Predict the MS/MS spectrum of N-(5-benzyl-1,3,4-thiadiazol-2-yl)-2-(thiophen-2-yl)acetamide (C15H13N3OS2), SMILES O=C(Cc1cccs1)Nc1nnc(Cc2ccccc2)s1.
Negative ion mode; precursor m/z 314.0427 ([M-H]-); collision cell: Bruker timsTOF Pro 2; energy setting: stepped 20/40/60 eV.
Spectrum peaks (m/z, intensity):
mz,intensity,formula
314.043,100,C15H12N3OS2-
190.044,70,C9H8N3S-
165.013,51,
122.990,29,C6H3OS-
94.996,4,C5H3S-
97.012,3,C5H5S-
72.986,3,
96.003,2,C5H4S-
CCS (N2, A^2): 179.8
